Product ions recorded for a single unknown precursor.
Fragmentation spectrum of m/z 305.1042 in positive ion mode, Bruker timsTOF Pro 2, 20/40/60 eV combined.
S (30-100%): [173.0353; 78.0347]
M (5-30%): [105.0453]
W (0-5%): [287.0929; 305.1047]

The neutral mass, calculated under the [M+H]+ assumption, is 305.1042 - 1.0073 = 304.0969 Da.
Taking C17H12N4O2 from the 52 candidates at 10 ppm (+3.0 ppm error, RDBE 14).
What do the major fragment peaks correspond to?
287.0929 C17H11N4O+, loss of water (H2O)
173.0353 C9H5N2O2+, loss of C8H8N2
Substructures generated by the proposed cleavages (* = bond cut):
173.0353 *C(=O)c1cnc2ccccn2c1=O
The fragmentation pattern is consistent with c1(NC(=O)c2cnc3ccccn3c2=O)cccc2[nH]ccc12, formula C17H12N4O2.
